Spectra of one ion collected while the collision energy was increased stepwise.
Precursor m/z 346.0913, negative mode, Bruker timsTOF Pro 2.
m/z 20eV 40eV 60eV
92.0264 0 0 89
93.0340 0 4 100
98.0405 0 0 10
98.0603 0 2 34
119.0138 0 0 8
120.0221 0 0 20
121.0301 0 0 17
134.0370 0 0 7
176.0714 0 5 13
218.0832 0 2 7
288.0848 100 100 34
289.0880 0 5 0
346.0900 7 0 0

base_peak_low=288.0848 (C13H13F3NO3-); base_peak_high=93.0340 (C6H5O-)
Precursor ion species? [M-H]-. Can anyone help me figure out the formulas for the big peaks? 288.0848 C13H13F3NO3-; 176.0714 C10H10NO2-; 120.0221 C7H4O2-; 98.0603 C5H8NO-; 93.0340 C6H5O-; 92.0264 C6H4O-. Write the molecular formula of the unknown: C15H16F3NO5. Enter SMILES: CC1(C(F)(F)F)CN(C(=O)c2ccc(OCC(=O)O)cc2)CCO1.
